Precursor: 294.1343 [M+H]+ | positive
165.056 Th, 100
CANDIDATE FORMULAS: C11H15F4N5 (+2.3 ppm), C15H19NO5 (+2.4 ppm), C13H21F2NO2S (+3.1 ppm), C13H24FNOS2 (-4.5 ppm), C15H20ClN3O (-8.4 ppm); 23 CHNOPSFCl formulas within 10 ppm
FORMULA: C15H19NO5
FRAGMENTS: 165.056 C9H9O3+
SMILES: COc1ccc(C(=O)N2CCCCC2C(=O)O)c(OC)c1
INSTRUMENT: Bruker timsTOF Pro 2
COLLISION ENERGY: 20 eV
CCS: 238.2
